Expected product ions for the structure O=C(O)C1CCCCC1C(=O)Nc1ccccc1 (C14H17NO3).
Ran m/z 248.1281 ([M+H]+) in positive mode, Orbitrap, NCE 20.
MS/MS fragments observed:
MZ:81.070, ab:8
MZ:83.085, ab:5
MZ:94.065, ab:53
MZ:120.044, ab:5
MZ:127.075, ab:6
MZ:155.070, ab:17
MZ:202.123, ab:18
MZ:230.118, ab:100
